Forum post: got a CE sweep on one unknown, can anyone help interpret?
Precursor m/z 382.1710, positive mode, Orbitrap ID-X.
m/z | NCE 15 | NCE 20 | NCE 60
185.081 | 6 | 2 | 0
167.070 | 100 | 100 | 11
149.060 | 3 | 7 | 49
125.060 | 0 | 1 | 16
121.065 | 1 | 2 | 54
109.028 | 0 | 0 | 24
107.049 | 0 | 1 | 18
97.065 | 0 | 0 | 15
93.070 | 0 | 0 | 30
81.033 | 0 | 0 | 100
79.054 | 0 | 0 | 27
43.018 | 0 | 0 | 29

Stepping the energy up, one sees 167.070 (C9H11O3+) lose its lead to 81.033 (C5H5O+).
Identify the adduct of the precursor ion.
[M+NH4]+
Product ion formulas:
167.070 C9H11O3+, 149.060 C9H9O2+, 125.060 C7H9O2+, 121.065 C8H9O+, 109.028 C6H5O2+, 107.049 C7H7O+, 97.065 C6H9O+, 93.070 C7H9+
Which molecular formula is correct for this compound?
C15H24O10
What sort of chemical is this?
Lipids and lipid-like molecules > Prenol lipids > Terpene glycosides
Compound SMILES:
CC1(O)CC(O)C2(O)C=COC(OC3OC(CO)C(O)C(O)C3O)C12
Q: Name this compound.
Harpagide
